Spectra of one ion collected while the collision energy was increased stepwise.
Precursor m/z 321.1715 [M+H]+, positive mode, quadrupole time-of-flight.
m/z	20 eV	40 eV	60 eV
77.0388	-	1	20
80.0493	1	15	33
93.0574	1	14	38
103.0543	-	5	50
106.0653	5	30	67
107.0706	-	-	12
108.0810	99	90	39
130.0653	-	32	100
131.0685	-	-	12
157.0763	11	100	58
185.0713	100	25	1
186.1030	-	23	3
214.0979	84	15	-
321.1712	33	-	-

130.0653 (C9H8N+) becomes the base peak at high energy, while 185.0713 (C11H9N2O+) holds that role at low energy.
1. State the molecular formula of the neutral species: C19H20N4O
2. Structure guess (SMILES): c1cc(CN(C)C(C)c2cccnc2)ccc1Oc1cnccn1
